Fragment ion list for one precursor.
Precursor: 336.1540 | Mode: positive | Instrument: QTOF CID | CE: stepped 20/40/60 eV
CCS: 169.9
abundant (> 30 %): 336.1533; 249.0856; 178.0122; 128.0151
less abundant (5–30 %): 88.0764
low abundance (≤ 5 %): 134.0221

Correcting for [M+H]+, the parent compound comes out at 336.1540 - 1.0073 = 335.1467 Da.
Accurate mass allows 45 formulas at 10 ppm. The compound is C14H20F3N3O3 (+3.1 ppm, 5 rings plus double bonds).
Assign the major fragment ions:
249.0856 C10H12F3N2O2+, loss of morpholine (C4H9NO)
178.0122 C6H3F3NO2+, loss of C8H18N2O
88.0764 C4H10NO+, loss of C10H11F3N2O2
The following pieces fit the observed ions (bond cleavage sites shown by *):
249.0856 *C(C)(C)CNC(=O)c1c(C)noc1C(F)(F)F
178.0122 *C(=O)c1c(C)noc1C(F)(F)F
88.0764 *N1CCOCC1
Formula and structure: C14H20F3N3O3; O=C(NCC(C)(C)N1CCOCC1)c1c(C)noc1C(F)(F)F
